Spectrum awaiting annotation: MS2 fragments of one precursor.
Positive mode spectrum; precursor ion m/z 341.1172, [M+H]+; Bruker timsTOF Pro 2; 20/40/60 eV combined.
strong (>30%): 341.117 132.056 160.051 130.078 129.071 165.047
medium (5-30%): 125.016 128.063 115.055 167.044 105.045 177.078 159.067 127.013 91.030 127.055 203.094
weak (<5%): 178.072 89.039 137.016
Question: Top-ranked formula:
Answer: C18H17ClN4O
Question: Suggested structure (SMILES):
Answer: Cc1nc2nccc(C(=O)NC3CC(c4ccc(Cl)cc4)C3)c2[nH]1
